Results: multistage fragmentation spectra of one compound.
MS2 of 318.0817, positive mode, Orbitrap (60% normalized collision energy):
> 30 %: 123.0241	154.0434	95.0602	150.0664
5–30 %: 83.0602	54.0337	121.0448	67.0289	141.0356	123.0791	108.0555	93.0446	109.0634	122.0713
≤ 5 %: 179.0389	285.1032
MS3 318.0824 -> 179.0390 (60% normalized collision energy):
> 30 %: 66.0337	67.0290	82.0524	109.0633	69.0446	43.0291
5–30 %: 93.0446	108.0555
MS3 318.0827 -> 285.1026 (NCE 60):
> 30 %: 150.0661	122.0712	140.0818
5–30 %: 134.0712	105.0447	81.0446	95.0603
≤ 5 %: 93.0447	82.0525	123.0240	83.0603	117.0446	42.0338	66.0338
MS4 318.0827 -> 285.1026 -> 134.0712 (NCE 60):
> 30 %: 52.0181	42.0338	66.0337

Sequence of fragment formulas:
C14H13FN5OS+ -(C7H6FNO)-> C7H7N4S+
C14H13FN5OS+ -(HS)-> C14H12FN5O+
Q: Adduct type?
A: [M+H]+
Q: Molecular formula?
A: C14H12FN5OS
Q: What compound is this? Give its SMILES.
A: Cc1cc(N)nc(SCc2nnc(-c3ccc(F)cc3)o2)n1
